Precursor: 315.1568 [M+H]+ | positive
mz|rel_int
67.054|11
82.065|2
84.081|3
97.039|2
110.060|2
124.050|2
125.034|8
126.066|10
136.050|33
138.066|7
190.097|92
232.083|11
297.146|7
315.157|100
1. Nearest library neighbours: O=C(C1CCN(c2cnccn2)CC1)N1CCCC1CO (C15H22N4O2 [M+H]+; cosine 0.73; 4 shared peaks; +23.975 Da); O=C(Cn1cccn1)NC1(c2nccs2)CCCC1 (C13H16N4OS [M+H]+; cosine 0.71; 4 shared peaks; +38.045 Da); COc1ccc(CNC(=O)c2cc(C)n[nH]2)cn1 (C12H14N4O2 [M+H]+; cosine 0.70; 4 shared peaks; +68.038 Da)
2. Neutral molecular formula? C15H18N6O2
3. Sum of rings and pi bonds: 10
4. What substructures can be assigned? amide, methoxy, piperidine
5. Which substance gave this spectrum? 3-METHOXY-N-[1-(PYRAZINE-2-CARBONYL)PIPERIDIN-4-YL]PYRAZIN-2-AMINE
6. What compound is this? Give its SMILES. COc1nccnc1NC1CCN(C(=O)c2cnccn2)CC1
7. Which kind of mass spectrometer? Orbitrap ID-X
8. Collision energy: NCE 20%
